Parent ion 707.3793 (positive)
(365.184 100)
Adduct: [2M+Na]+
Formula: C20H26N2O3
Instrument: Bruker timsTOF Pro 2
Collision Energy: 40 eV
Ccs: 264.6
